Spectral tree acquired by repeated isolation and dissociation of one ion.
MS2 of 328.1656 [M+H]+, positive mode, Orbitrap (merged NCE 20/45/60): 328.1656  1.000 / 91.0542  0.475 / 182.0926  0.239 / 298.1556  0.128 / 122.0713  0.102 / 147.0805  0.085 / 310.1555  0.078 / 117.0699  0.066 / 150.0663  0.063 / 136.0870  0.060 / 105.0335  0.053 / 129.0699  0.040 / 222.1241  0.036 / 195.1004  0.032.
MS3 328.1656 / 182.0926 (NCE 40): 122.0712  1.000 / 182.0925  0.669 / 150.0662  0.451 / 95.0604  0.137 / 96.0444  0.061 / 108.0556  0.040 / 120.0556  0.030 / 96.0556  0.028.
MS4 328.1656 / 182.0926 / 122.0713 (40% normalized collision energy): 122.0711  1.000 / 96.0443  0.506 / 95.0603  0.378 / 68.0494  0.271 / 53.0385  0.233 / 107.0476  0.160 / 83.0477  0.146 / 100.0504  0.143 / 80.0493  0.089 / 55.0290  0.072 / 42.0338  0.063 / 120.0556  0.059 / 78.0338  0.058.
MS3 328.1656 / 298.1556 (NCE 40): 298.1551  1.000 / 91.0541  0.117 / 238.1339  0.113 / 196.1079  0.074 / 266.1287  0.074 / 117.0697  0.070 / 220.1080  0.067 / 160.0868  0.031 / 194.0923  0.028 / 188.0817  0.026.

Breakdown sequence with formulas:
C18H22N3O3+, minus C10H10O gives C8H12N3O2+, minus C2H4O2 gives C6H8N3+
C18H22N3O3+, minus CH2O gives C17H20N3O2+
FORMULA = C18H21N3O3
SMILES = COC(=O)C1CCc2nnc(C3OCCC3c3ccccc3)n2C1
